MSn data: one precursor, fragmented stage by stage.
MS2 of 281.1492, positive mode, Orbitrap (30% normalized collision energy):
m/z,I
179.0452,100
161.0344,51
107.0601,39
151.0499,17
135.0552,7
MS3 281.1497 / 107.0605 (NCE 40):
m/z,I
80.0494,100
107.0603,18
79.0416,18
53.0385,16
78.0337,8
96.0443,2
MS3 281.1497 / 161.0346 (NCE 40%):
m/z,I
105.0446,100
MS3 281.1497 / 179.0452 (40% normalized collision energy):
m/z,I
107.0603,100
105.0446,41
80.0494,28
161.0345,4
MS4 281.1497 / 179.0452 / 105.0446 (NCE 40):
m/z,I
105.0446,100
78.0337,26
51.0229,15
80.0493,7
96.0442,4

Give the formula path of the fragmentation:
C14H21N2O4+, minus C8H14O4 gives C6H7N2+
C14H21N2O4+, minus C6H16O2 gives C8H5N2O2+
C14H21N2O4+, minus C6H14O gives C8H7N2O3+, minus C2H2O3 gives C6H5N2+
Adduct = [M+H]+
Formula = C14H20N2O4
Smiles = CCOC(=O)C(NC(=O)OC(C)(C)C)c1ccncc1
